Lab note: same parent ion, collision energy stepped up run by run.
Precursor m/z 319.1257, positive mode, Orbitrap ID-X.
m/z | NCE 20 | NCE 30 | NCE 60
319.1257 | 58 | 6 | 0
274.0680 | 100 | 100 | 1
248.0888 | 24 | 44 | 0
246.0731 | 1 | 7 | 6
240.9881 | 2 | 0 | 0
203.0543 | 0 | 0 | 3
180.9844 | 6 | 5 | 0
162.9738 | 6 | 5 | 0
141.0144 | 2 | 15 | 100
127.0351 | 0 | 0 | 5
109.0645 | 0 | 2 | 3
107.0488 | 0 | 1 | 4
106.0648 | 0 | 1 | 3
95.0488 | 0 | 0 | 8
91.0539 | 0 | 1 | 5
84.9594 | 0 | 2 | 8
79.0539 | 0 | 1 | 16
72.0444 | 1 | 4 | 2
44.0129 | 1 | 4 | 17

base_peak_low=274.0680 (C15H10F2NO2+); base_peak_high=141.0144 (C7H3F2O+)
adduct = [M+H]+
fragments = 274.0680 C15H10F2NO2+, 248.0888 C14H12F2NO+, 141.0144 C7H3F2O+, 44.0129 CH2NO+
formula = C17H16F2N2O2
smiles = O=C(NCC)c1ccc(C)c(NC(=O)c2cccc(F)c2F)c1
